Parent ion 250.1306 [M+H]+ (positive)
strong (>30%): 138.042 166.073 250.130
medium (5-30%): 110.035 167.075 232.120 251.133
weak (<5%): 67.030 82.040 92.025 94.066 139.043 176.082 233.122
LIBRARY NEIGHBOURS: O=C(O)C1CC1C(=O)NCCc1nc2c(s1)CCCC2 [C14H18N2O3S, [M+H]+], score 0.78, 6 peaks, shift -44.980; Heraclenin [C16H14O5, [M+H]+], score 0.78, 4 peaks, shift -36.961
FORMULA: C11H15N5O2
PRECURSOR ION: C11H16N5O2+
GROUPS: alcohol, pyrimidine
SMILES: CCn1nnc2c(=O)n(CC3(O)CCC3)cnc21
INSTRUMENT: Bruker timsTOF Pro 2
COLLISION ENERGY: stepped 20/40/60 eV
CCS: 154.2
